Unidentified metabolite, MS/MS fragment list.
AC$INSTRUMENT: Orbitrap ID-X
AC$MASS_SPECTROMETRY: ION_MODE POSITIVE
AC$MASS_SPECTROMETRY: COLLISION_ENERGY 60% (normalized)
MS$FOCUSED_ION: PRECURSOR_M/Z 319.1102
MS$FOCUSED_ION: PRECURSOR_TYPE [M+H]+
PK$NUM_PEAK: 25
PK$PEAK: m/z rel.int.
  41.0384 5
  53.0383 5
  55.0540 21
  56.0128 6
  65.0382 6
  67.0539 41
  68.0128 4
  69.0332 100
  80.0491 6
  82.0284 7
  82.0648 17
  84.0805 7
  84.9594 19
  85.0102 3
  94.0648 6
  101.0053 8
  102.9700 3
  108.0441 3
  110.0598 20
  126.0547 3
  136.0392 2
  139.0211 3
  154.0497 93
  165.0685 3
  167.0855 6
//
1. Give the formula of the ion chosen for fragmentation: C16H19N2O3S+
2. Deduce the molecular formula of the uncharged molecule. C16H18N2O3S
3. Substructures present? amide, piperidine, thiophene
4. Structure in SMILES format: O=C(c1cc(C2CC2)on1)N1CCC(Oc2ccsc2)CC1
